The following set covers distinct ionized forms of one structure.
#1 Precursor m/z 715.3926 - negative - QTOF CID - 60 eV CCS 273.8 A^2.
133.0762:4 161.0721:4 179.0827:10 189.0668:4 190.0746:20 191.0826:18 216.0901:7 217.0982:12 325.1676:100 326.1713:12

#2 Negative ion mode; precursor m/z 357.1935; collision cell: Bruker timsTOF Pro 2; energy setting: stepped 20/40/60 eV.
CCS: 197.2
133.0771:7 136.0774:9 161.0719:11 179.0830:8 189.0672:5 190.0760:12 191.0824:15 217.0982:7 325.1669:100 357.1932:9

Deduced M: 358.1999 from 715.3926 as [2M-H]-, 358.2008 from 357.1935 as [M-H]-.
Identify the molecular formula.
C19H26N4O3
What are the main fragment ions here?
from the [M-H]- precursor, 325.1669 C18H21N4O2-, 191.0824 C10H11N2O2-, 190.0760 C10H10N2O2-, 161.0719 C9H9N2O-, 136.0774 C8H10NO-
Inferred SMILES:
c1(C2CC(OC)CN2C(=O)c2cc(O)nc(C(C)C)c2)nc(C)c(C)[nH]1
Can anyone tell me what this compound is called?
4-[(2S,4R)-2-(4,5-dimethyl-1H-imidazol-2-yl)-4-methoxypyrrolidine-1-carbonyl]-6-(propan-2-yl)pyridin-2-ol
